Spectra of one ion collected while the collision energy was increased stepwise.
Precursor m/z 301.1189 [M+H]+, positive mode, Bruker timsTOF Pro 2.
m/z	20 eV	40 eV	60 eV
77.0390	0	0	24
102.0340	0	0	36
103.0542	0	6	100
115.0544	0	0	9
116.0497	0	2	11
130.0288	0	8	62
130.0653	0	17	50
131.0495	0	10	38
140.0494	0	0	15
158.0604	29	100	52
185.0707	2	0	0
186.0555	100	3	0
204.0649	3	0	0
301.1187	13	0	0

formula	C16H16N2O4
smiles	Cc1c(C(=O)NC2CC(C(=O)O)C2)[nH]c(=O)c2ccccc12
